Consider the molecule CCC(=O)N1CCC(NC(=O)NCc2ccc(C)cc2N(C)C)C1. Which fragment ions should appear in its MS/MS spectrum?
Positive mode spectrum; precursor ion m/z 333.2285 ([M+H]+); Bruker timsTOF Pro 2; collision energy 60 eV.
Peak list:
**above 30% of base peak** 105.070 [C8H9+] / 121.089 [C8H11N+] / 132.081 [C9H10N+] / 148.113 [C10H14N+]
**5-30%** 77.039 [C6H5+] / 79.054 / 103.055 [C8H7+] / 113.071 [C5H9N2O+] / 118.065 [C8H8N+] / 120.083 [C8H10N+]
CCS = 177.9
